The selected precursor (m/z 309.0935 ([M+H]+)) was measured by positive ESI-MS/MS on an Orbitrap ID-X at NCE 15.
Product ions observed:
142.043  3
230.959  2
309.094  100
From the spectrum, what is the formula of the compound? C14H17ClN4S
Write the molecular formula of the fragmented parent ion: C14H18ClN4S+
Fragment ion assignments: 142.043 C5H8N3S+
Which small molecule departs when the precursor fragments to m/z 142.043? C9H10ClN
Any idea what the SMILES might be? Cc1nsc(N2CCN(c3cc(Cl)ccc3C)CC2)n1
